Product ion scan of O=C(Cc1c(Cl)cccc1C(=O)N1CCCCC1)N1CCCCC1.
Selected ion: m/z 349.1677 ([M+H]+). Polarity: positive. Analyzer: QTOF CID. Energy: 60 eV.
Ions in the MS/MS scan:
data <- data.frame(MZ = c(89.039, 123.000, 125.016, 133.053, 150.011, 150.995, 153.011, 162.011, 168.022, 178.990, 180.022, 236.085),
  rel_int = c(0.03, 0.66, 0.43, 0.05, 0.04, 0.21, 0.51, 0.03, 0.22, 0.16, 1.00, 0.30),
  ion = c("C7H5+", "C7H4Cl+", "C7H6Cl+", NA, "C8H5ClN+", "C8H4ClO+", "C8H6ClO+", "C9H5ClN+", "C8H7ClNO+", "C9H4ClO2+", "C9H7ClNO+", "C13H15ClNO+"))
Collision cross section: 181.1
